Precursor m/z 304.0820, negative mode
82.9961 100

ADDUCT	[M-H]-
FORMULA	C16H16FNO2S
FRAGMENTS	82.9961 C4H3S-
SMILES	O=C(NC1(c2cccc(F)c2)CCOCC1)c1cccs1
NAME	N-[4-(3-fluorophenyl)oxan-4-yl]thiophene-2-carboxamide
INSTRUMENT	Bruker timsTOF Pro 2
COLLISION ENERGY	40 eV
CCS	168.4
